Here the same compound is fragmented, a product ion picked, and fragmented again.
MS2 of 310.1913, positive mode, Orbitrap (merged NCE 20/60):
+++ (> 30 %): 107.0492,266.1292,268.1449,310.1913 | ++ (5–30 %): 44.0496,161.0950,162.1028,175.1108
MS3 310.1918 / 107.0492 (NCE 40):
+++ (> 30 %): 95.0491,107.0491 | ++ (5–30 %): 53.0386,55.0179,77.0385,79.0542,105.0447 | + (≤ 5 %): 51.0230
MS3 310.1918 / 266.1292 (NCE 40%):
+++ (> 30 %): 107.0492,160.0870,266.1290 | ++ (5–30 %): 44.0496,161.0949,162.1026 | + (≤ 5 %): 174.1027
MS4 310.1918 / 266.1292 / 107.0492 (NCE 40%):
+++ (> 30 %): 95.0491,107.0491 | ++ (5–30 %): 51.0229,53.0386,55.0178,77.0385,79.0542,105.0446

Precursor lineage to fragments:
C19H24N3O+, minus C12H17N3 gives C7H7O+
C19H24N3O+, minus C3H8 gives C16H16N3O+, minus C9H9N3 gives C7H7O+
Adduct: [M+H]+
Formula: C19H23N3O
Smiles: CC(C)Oc1ccc(Cc2ccc(NC3=NCCN3)cc2)cc1
